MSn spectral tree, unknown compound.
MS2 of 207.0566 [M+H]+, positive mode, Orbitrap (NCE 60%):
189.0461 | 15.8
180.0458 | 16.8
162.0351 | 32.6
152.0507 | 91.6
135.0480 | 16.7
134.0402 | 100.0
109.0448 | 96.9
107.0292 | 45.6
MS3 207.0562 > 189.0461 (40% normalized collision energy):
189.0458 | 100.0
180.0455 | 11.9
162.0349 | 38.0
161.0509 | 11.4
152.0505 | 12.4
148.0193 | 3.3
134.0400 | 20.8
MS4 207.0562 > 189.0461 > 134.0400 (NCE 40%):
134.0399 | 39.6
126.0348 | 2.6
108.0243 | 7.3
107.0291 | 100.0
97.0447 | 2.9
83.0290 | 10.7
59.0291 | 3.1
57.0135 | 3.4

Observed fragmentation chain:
C10H8FN2O2+ -(H2O)-> C10H6FN2O+ -(C2HNO)-> C8H5FN+
- Which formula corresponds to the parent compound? C10H7FN2O2
- Identified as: 5-fluoro-2-(1H-imidazol-1-yl)benzoic acid
- Translate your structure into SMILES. O=C(O)c1cc(F)ccc1-n1ccnc1
